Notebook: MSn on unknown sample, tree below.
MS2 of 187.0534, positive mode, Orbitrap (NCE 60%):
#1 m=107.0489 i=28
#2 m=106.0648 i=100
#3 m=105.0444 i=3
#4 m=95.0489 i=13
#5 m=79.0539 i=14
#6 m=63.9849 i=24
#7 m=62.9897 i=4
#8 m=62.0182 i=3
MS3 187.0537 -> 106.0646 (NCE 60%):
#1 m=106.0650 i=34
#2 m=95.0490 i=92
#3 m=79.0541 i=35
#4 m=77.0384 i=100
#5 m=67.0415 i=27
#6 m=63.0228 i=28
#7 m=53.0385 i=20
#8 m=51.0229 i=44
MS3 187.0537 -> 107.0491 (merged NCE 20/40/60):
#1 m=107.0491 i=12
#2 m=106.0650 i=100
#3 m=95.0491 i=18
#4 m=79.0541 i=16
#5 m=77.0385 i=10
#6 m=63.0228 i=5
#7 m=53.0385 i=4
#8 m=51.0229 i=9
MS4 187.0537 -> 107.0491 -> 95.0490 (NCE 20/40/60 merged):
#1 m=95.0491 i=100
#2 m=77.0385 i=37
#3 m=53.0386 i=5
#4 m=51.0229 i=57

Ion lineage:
C7H11N2O2S+ -(H3NO2S)-> C7H8N+
Precursor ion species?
[M+H]+
What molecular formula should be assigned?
C7H10N2O2S
Assigned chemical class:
Benzenoids > Benzene and substituted derivatives > Benzenesulfonamides
SMILES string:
NCc1ccc(S(N)(=O)=O)cc1
Name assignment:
mafenide
